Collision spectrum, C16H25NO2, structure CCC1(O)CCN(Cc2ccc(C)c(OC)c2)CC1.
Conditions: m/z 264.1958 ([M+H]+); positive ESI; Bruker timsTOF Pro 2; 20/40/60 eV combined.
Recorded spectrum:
77.040:109 79.055:39 91.055:109 92.063:41 103.055:85 105.071:105 112.113:23 120.058:103 128.108:21 135.081:999 246.186:57 264.197:360
